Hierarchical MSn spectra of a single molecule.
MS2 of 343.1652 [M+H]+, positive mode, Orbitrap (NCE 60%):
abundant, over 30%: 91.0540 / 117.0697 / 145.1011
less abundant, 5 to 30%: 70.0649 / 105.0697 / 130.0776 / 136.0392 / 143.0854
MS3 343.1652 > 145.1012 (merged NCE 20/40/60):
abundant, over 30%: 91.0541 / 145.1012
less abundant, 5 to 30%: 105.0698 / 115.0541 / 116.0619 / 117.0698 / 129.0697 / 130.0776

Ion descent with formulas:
C19H23N2O4+ -(C8H10N2O4)-> C11H13+
1. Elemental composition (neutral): C19H22N2O4
2. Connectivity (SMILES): CC(O)(CCc1ccccc1)CNC(=O)Nc1ccc2c(c1)OCO2
